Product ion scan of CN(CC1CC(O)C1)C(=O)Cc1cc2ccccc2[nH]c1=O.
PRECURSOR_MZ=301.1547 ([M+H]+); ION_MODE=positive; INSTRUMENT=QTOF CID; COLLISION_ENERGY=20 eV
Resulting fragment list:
# +++ [> 30 %]
116.108 [C6H14NO+] 158.061 [C10H8NO+] 186.050 186.056 [C11H8NO2+]
# ++ [5–30 %]
186.065 187.065 [C11H9NO2+] 195.099 256.143 301.151
# + [≤ 5 %]
106.066 [C7H8N+]
